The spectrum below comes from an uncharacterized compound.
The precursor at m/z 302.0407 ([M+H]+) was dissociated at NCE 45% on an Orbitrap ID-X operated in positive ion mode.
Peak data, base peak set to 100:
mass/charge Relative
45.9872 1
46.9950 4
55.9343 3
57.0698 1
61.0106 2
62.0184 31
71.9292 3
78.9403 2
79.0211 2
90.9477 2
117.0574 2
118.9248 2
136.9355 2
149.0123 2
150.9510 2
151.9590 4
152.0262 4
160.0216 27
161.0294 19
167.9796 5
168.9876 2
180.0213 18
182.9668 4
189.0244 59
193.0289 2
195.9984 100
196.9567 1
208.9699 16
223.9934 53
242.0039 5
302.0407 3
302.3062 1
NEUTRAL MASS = 301.0328
PRECURSOR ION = C16H13ClNOS+
FRAGMENTS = 223.9934 C10H7ClNOS+; 195.9984 C9H7ClNS+; 189.0244 C10H7NOS+
NEUTRAL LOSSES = C6H6 (benzene) to 223.9934
FORMULA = C16H12ClNOS
RDBE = 11
GROUPS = benzene ring; pyridine; aryl chloride
NAME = 4-chloro-1-methyl-3-(phenylsulfanyl)-2(1H)-quinolinone
SMILES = Cn1c(=O)c(Sc2ccccc2)c(Cl)c2ccccc21
